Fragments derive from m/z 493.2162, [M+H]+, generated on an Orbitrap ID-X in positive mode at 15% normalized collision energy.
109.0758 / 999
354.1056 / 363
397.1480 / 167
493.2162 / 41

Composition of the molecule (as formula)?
C23H27F3N6O3
Give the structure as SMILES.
COc1ccc(C2CC(C(F)(F)F)n3ncc(C(=O)N(C)Cc4cnn(C)c4C)c3N2)cc1OC
